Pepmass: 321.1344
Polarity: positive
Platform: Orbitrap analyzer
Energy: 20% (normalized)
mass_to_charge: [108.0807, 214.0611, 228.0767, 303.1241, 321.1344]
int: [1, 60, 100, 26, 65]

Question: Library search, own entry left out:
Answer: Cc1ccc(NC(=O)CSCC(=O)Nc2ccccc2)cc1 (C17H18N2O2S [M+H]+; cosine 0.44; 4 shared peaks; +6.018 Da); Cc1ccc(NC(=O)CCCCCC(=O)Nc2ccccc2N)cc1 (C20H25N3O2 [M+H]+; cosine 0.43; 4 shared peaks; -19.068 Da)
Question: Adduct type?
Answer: [M+H]+
Question: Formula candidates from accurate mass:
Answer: C18H16N4O2 (-0.6 ppm), C9H18FN8O2P (-1.0 ppm), C9H22ClFN4O5 (+2.6 ppm); 27 CHNOPSFCl formulas within 5 ppm
Question: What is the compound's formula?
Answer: C18H16N4O2
Question: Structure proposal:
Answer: Cc1ccc(NC(=O)c2[nH]cnc2C(=O)Nc2ccccc2)cc1
